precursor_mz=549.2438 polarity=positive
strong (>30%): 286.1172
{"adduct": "[2M+Na]+", "formula": "C13H17N3O3", "instrument": "Bruker timsTOF Pro 2", "collision_energy": "40 eV", "ccs": "236.8"}
